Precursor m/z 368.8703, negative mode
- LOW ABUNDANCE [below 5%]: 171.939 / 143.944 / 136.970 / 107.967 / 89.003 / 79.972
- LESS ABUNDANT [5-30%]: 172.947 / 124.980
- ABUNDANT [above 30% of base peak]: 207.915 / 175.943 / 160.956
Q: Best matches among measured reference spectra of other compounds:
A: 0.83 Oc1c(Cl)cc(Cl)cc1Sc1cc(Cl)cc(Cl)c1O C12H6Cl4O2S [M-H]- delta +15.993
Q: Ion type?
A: [M-H]-
Q: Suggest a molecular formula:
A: C12H6Cl4O3S
Q: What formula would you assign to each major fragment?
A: 207.915 C6H2Cl2O2S-, 172.947 C6H2ClO2S-, 160.956 C6H3Cl2O-, 124.980 C6H2ClO-
Q: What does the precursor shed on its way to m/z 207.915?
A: C6H3Cl2O
Q: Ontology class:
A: Benzenoids > Benzene and substituted derivatives > Phenyl sulfoxides
Q: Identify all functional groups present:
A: phenol, benzene ring, aryl chloride
Q: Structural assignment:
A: [O-][S+](c1cc(Cl)cc(Cl)c1O)c1cc(Cl)cc(Cl)c1O
Q: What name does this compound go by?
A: Bithionoloxide
Q: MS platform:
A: Orbitrap ID-X
Q: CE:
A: 60% (normalized)
